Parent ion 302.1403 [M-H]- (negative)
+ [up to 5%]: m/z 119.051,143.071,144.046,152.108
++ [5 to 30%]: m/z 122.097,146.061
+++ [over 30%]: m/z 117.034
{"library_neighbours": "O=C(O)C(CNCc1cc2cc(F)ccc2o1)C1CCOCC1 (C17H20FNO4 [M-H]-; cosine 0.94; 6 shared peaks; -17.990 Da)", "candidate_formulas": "C17H21NO4 (+1.7 ppm), C14H22FNO5 (-2.1 ppm), C12H22ClN5O2 (+4.5 ppm), C15H18FN5O (-6.5 ppm), C7H20ClF2N9 (-7.4 ppm); 23 CHNOPSFCl formulas within 10 ppm", "formula": "C17H21NO4", "precursor_ion": "C17H20NO4-", "fragments": "146.061 C9H8NO-; 122.097 C8H12N-; 117.034 C8H5O-", "smiles": "O=C(O)C(CNCc1cc2ccccc2o1)C1CCOCC1", "instrument": "Bruker timsTOF Pro 2", "collision_energy": "40 eV", "ccs": "180.6"}
